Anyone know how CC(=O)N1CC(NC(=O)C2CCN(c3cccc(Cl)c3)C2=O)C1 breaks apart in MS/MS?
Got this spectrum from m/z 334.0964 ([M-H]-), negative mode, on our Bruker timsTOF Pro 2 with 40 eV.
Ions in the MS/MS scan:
Ion m/z	relative abundance	ion
219.0325	100	C11H8ClN2O-
166.0426	35	C9H9ClN-
194.0377	33	C10H9ClNO-
126.0114	26	C6H5ClN-
292.0850	16	C14H15ClN3O2-
235.0655	9	C12H12ClN2O-
139.0874	6	C7H11N2O-
192.0211	5
262.0751	4	C13H13ClN3O-
290.0705	3	C14H13ClN3O2-
193.0535	3	C10H10ClN2-
264.0904	2	C13H15ClN3O-
80.0497	2	C5H6N-
191.0400	2	C10H8ClN2-
Ion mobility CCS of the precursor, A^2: 186.3
